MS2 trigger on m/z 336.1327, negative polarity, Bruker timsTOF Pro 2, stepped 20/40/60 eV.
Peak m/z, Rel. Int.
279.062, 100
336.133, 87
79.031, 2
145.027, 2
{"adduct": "[M-H]-", "candidate_formulas": "C17H18F3N3O (-0.7 ppm), C17H24ClN3S (+6.0 ppm), C13H23NO9 (+8.0 ppm); 49 CHNOPSFCl formulas within 10 ppm", "formula": "C17H18F3N3O", "precursor_ion": "C17H17F3N3O-", "fragments": "279.062 C13H8F3N3O-", "name": "N-{2,2-dimethyl-1-[3-(trifluoromethyl)phenyl]propyl}pyrimidine-5-carboxamide", "smiles": "CC(C)(C)C(NC(=O)c1cncnc1)c1cccc(C(F)(F)F)c1"}
